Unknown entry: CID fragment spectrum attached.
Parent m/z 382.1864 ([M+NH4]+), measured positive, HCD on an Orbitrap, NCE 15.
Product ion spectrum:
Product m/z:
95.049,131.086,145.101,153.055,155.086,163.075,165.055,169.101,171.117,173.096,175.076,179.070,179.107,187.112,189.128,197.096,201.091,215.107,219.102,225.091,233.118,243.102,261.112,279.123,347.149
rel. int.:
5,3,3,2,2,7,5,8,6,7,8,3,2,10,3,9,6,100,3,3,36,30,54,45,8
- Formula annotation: C19H24O7
- SMILES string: C=C(C)C(=O)OC1CC(C)(O)C(=O)CC(O)C(C)=CC2OC(=O)C(=C)C21
